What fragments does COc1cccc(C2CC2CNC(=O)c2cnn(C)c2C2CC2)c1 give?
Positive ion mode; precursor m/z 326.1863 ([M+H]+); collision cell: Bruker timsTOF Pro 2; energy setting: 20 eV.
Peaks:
- (149.071 1.000) [C8H9N2O+]
- (161.096 0.099) [C11H13O+]
- (121.076 0.089) [C7H9N2+]
- (326.187 0.020) [C19H24N3O2+]
